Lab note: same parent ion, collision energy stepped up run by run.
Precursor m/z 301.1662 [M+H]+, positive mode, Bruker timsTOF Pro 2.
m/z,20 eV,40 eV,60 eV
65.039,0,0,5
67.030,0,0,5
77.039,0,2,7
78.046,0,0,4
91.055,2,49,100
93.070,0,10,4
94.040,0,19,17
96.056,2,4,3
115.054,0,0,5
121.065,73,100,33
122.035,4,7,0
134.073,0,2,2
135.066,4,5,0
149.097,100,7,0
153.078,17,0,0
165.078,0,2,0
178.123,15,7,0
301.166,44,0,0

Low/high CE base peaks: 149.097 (C10H13O+) / 91.055 (C7H7+).
- Molecular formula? C16H20N4O2
- Give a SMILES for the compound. COc1ccccc1CC(C)N(C)C(=O)c1nccnc1N
